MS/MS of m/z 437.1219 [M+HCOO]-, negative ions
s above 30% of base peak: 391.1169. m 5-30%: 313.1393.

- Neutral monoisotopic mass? 392.1242
- Formula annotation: C14H19F3N6O2S
- Precursor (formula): C15H20F3N6O4S-
- Which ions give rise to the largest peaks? 391.1169 C14H18F3N6O2S-; 313.1393 C13H16F3N6-
- Structural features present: sulfonamide; pyrrolidine; trifluoromethyl
- Predicted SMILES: Cc1c(NCC2CCCN2S(C)(=O)=O)nn2c(C(F)(F)F)nnc2c1C
- MS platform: Orbitrap ID-X
- CE: NCE 20
